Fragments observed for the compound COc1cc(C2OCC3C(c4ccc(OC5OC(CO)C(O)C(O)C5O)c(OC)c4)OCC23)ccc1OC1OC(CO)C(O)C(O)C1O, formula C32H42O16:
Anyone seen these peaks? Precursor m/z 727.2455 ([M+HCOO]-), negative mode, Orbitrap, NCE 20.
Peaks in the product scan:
519.1857(39) "C26H31O11-";357.1326(100);161.0446(6)
